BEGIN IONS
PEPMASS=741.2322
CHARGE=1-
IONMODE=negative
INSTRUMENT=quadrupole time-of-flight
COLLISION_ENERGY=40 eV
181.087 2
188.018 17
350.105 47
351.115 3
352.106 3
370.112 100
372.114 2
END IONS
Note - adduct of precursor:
[2M-H]-
Proposed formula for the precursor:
C34H43F2N2O10S2-
Predicted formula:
C17H22FNO5S
In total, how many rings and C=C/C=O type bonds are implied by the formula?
7
Proposed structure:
CS(=O)(=O)c1ccc(F)c(NC(=O)CC2(CC(=O)O)CCCCC2)c1
